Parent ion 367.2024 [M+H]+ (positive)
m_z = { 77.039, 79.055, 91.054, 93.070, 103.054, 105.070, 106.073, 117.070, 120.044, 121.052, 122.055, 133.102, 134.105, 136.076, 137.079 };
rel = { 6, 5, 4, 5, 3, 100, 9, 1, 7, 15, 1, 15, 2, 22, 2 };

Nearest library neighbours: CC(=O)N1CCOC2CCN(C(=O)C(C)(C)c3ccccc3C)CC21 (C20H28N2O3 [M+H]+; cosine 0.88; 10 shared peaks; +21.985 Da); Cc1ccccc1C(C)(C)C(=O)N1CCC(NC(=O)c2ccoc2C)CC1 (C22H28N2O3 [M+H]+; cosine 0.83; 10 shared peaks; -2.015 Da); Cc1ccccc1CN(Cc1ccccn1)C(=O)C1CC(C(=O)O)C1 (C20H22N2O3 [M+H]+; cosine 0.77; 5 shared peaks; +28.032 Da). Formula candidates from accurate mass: C14H28ClFN6O2 (+1.3 ppm), C22H26N2O3 (+2.1 ppm), C19H30ClF3O (+3.8 ppm), C14H30N4O5S (+3.9 ppm), C17H26F4N2O2 (+5.7 ppm); 52 CHNOPSFCl formulas within 10 ppm. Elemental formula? C22H26N2O3. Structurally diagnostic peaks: 77.039 = phenyl. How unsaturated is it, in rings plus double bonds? 11. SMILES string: COc1ccccc1N1CCC(NC(=O)C(C)(C)c2ccccc2C)C1=O. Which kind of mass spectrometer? Bruker timsTOF Pro 2. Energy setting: 60 eV. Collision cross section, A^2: 189.8.
